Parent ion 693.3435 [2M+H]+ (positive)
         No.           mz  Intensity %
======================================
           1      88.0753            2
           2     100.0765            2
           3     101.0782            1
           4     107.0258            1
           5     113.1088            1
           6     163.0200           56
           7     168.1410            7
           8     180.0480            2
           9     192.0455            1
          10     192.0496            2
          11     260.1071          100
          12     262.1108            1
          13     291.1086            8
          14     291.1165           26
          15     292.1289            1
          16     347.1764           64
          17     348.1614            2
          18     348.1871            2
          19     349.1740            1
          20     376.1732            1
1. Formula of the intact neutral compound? C19H23FN2O3
2. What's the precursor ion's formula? C38H47F2N4O6+
3. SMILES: CCC1CN(C(=O)c2cc3cccc(F)c3o2)CC1N1CCOCC1
4. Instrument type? Bruker timsTOF Pro 2
5. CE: 60 eV
6. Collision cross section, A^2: 251.2
